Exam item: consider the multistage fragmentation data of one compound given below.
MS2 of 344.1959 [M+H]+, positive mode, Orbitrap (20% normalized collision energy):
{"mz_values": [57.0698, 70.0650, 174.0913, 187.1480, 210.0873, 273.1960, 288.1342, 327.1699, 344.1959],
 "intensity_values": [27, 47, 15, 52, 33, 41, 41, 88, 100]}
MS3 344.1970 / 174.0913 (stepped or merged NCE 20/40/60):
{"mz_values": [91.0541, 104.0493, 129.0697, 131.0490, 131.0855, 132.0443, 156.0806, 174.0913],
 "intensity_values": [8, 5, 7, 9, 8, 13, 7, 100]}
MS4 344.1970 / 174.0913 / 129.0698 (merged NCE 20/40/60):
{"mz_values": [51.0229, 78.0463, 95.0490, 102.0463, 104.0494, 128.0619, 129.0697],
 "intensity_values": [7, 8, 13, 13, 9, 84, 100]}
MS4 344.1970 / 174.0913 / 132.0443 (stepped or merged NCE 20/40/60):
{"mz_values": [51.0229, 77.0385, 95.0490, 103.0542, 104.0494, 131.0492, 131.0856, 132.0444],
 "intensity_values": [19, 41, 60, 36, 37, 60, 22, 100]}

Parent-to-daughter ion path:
C19H26N3O3+, minus C8H14N2O2 gives C11H12NO+, minus CH3NO gives C10H9+
C19H26N3O3+, minus C8H14N2O2 gives C11H12NO+, minus C3H6 gives C8H6NO+
Formula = C19H25N3O3
Smiles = CC(C)(C)c1ccc(C2CCCN2C(=O)CC2NC(=O)NC2=O)cc1
